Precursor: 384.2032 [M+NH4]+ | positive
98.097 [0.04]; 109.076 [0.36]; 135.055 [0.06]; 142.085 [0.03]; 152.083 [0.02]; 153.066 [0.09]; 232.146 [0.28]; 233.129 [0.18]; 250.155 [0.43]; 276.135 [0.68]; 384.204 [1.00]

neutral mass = 366.1692
candidate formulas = C20H22N4O3 (+0.5 ppm), C14H27ClF4N2O2 (-0.9 ppm), C15H25F3N4OS (-2.0 ppm); 64 CHNOPSFCl formulas within 10 ppm
formula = C20H22N4O3
rdbe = 12
smiles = CC(=O)Nc1ccc(CNC(=O)C2CC(=O)N(C)C2c2cccnc2)cc1
instrument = Bruker timsTOF Pro 2
collision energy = 20 eV
ccs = 189.1
